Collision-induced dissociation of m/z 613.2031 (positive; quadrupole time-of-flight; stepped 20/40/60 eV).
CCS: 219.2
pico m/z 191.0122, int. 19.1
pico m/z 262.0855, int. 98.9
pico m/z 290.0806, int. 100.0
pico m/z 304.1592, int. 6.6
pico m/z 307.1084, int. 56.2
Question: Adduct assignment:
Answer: [2M+H]+
Question: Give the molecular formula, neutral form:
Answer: C13H14F4N2O2
Question: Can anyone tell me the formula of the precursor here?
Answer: C26H29F8N4O4+
Question: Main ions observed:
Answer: 262.0855 C12H12F4NO+
Question: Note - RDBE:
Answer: 6
Question: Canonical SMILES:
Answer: CC(C)(CNC(=O)c1cc(C(F)(F)F)ccc1F)C(N)=O
